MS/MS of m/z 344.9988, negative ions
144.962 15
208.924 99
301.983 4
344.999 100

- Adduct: [M-H]-
- Which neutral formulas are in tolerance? C12H12Cl2N4O2S (+0.8 ppm), C11H10ClF3O7 (-1.8 ppm), C9H8FN6O4PS (+3.3 ppm), C12H14ClF3O2S2 (-4.4 ppm), C17H9Cl2FN2O (-4.4 ppm); 141 CHNOPSFCl formulas within 10 ppm
- Best-fit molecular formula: C12H12Cl2N4O2S
- Neutral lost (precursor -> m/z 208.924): C6H8N4
- Groups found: sulfone, benzene ring, aryl chloride
- Give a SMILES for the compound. c1c(S(=O)(=O)C(C)c2nnnn2C2CC2)ccc(Cl)c1Cl
- MS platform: Bruker timsTOF Pro 2
- Collision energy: 20/40/60 eV combined
- Collision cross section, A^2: 171.9
